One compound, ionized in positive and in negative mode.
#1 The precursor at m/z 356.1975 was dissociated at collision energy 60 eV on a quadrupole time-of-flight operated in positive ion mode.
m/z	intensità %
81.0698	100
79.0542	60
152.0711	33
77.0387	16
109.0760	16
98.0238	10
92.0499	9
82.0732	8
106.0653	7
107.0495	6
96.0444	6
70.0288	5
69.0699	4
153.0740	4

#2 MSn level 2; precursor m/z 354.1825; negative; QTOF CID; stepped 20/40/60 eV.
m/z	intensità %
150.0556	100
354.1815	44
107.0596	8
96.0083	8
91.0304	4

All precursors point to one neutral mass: 355.1902 from 356.1975 as [M+H]+, 355.1898 from 354.1825 as [M-H]-.
{"formula": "C20H25N3O3", "fragments": "from the [M+H]+ precursor, 152.0711 C8H10NO2+, 109.0760 C6H9N2+, 81.0698 C6H9+, 79.0542 C6H7+, 77.0387 C6H5+", "smiles": "C1(=O)C2CC=CCC2C(=O)N1C(CC(C)C)C(=O)Nc1cccc(C)n1"}
